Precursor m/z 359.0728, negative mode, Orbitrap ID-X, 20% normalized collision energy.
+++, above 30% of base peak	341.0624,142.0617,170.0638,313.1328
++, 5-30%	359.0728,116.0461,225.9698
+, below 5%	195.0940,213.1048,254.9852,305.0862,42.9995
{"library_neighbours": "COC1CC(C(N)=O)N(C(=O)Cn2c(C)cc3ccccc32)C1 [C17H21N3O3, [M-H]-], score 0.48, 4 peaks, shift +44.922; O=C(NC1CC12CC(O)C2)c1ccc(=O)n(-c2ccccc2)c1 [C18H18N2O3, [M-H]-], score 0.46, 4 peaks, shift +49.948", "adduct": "[M-H]-", "formula": "C14H19BCl2N2O4", "groups": "amide, benzene ring, aryl chloride", "smiles": "CC(C)CC(NC(=O)CNC(=O)c1cc(Cl)ccc1Cl)B(O)O", "name": "Ixazomib"}
